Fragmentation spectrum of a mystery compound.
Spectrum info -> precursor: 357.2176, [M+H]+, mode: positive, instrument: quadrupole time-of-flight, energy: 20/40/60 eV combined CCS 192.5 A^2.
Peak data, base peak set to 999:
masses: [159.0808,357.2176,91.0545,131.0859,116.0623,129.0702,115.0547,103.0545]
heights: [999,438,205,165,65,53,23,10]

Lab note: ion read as [M+H]+, so M = 357.2176 - 1.0073 = 356.2103 Da.
Accurate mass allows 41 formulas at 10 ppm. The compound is C21H28N2O3 (+0.9 ppm, 9 rings plus double bonds).
My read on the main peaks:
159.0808 C11H11O+, loss of C10H18N2O2
131.0859 C10H11+, loss of C11H18N2O3
129.0702 C10H9+, loss of C11H20N2O3
116.0623 C9H8+, loss of C12H21N2O3
91.0545 C7H7+, loss of C14H22N2O3; benzyl/tropylium
This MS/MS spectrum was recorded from NC(=O)C1CCOC1C1CCN(C(=O)c2ccc3c(c2)CCCC3)CC1, which has the formula C21H28N2O3.
